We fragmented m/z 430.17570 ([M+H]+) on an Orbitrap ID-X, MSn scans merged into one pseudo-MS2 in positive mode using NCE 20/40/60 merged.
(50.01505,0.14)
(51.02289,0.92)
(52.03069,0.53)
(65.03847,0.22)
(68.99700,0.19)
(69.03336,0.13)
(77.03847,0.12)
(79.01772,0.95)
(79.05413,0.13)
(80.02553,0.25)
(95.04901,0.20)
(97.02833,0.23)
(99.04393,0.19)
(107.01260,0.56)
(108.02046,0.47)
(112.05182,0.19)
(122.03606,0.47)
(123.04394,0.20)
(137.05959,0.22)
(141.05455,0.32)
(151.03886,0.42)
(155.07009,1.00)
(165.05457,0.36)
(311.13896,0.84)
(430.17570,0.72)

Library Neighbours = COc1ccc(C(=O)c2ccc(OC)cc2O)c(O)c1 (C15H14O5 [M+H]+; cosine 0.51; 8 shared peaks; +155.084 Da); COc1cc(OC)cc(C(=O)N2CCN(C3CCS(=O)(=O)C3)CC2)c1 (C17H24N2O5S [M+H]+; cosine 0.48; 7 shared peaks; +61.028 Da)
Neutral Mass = 429.1689
Formula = C25H23N3O4
Rdbe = 16
Smiles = COc1cc(OC)cc(C(=O)Nc2ccc(-n3c(C)nc4ccccc4c3=O)cc2C)c1
